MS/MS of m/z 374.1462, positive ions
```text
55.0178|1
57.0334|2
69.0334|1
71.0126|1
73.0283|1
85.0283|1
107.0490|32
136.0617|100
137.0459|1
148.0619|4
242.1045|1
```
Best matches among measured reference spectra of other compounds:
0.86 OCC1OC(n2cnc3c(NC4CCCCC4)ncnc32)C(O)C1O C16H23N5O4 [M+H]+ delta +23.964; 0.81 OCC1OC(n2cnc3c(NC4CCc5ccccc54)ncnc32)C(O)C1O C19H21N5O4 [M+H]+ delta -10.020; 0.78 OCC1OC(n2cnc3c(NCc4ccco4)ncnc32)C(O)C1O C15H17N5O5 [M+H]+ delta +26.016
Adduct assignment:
[M+H]+
What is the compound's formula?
C17H19N5O5
Assigned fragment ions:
148.0619 C6H6N5+, 136.0617 C5H6N5+, 107.0490 C7H7O+
Indicative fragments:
136.0617 = protonated adenine; 107.0490 = hydroxybenzyl
RDBE:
11
Natural-product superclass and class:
Carbohydrates; Nucleosides; Purine nucleos(t)ides
Notes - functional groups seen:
phenol; alcohol; benzene ring; imidazole; pyrimidine
Connectivity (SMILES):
OCC1OC(n2cnc3c(NCc4ccc(O)cc4)ncnc32)C(O)C1O
What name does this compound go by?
N6-(4-Hydroxybenzyl)-adenosine
Which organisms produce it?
Solanum lycopersicum, Gastrodia elata
MS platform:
Orbitrap ID-X
Which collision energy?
60% (normalized)
